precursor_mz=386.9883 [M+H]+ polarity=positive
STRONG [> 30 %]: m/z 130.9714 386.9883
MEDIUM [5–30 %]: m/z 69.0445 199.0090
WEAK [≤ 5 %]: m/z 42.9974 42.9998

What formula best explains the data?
C16H13Cl3N2OS
Major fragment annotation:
130.9714 C5H4ClS+, 69.0445 C3H5N2+
How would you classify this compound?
Benzylethers
Proposed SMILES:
Clc1ccc(C(Cn2ccnc2)OCc2ccsc2Cl)c(Cl)c1
Assigned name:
Tioconazole
Instrument:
Orbitrap ID-X
Which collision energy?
NCE 20
